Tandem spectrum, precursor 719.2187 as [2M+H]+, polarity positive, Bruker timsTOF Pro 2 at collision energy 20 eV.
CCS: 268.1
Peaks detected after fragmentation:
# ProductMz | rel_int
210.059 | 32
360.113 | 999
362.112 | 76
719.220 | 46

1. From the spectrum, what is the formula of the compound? C16H17N5O3S
